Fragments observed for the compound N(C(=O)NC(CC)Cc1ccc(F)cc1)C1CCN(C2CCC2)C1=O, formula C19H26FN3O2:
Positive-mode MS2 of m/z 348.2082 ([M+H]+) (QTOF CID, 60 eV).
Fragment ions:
- abundant [> 30 %]: 84.081 [C5H10N+]
- less abundant [5–30 %]: 109.045 [C7H6F+],155.118 [C8H15N2O+]
- low abundance [≤ 5 %]: 137.108
